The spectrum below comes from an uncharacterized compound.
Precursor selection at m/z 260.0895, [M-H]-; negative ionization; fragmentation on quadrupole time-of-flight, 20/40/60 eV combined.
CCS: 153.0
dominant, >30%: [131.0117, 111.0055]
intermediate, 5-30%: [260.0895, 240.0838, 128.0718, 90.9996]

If [M-H]- is correct, the neutral compound is 260.0895 + 1.0073 = 261.0968 Da.
Accurate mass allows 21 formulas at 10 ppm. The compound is C12H14F3NO2 (-3.4 ppm, 5 rings plus double bonds).
Fragment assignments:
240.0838 C12H12F2NO2-, loss of hydrogen fluoride (FH)
131.0117 C6H2F3-, loss of C6H11NO2
128.0718 C6H10NO2-, loss of C6H3F3
111.0055 C6HF2-, loss of C6H12FNO2
Confirmed: CCC(C)(CO)NC(=O)c1cc(F)c(F)cc1F (C12H14F3NO2).
